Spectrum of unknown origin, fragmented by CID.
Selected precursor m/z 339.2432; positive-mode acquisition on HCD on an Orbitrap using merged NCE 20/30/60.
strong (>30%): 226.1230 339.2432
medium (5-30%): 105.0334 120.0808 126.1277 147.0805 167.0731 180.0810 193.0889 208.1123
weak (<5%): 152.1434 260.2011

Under [M+H]+, neutral M equals 339.2432 - 1.0073 = 338.2359 Da.
Note: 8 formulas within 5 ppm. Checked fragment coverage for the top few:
C22H30N2O +0.3 ppm, 100%
C14H32ClFN6 -0.5 ppm, 64%
C12H28F2N8O +1.5 ppm, 72%
C19H31FN2O2 -3.1 ppm, 26%
C15H27FN8 +4.9 ppm, 24%
On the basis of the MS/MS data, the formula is C22H30N2O (+0.3 ppm; 9 rings and double bonds).
My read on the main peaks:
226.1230 C15H16NO+, loss of C7H15N
208.1123 C15H14N+, loss of C7H17NO
193.0889 C14H11N+, loss of C8H20NO
167.0731 C12H9N+, loss of C10H22NO
126.1277 C8H16N+, loss of C14H15NO
120.0808 C8H10N+, loss of C14H21NO
105.0334 C7H5O+, loss of C15H26N2
Which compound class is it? Phenylbutylamines
The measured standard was Pirmenol (C22H30N2O), SMILES C1CC(C)N(CCCC(O)(c2ccccc2)c2ccccn2)C(C)C1.
